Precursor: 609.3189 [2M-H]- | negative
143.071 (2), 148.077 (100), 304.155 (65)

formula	C17H23NO4
groups	carboxylic acid, amide, benzene ring
smiles	CCc1ccccc1C(=O)NCC(C(=O)O)C1CCOCC1
instrument	Bruker timsTOF Pro 2
collision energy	60 eV
ccs	243.3
